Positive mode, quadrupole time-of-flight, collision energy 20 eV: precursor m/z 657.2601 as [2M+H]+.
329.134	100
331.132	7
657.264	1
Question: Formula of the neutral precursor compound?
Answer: C15H21FN2O3S
